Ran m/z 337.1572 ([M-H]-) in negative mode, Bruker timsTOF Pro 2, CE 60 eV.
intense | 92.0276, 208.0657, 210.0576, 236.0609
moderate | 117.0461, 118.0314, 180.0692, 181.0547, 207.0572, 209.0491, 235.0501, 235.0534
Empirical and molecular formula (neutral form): C20H22N2O3. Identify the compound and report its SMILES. NC(=O)c1ccccc1NC(=O)c1cccc(OC2CCCCC2)c1.
